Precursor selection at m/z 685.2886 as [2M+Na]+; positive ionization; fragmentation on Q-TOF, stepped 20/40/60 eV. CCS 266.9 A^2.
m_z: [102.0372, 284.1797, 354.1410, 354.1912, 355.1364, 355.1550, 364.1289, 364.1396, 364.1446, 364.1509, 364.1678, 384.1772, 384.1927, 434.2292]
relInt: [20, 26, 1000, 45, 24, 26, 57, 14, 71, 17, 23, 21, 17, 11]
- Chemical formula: C15H20F3N3O2
- Write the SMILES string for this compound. CN1CC(NC(=O)c2coc(C3CCC3)n2)CCC1C(F)(F)F
